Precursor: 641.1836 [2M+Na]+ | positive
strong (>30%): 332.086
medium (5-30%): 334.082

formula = C14H19N3OS2
instrument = Bruker timsTOF Pro 2
collision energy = 20 eV
ccs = 242.9
